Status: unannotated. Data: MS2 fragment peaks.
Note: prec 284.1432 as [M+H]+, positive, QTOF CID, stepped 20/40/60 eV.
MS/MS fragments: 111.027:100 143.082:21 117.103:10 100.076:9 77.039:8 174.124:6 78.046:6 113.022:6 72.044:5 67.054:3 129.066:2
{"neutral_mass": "283.1354", "precursor_ion": "C13H22N3O2S+", "formula": "C13H21N3O2S", "groups": "amide, urea, thiophene", "smiles": "Cc1ccc(CN(C)C(=O)NCCC(=O)N(C)C)s1"}
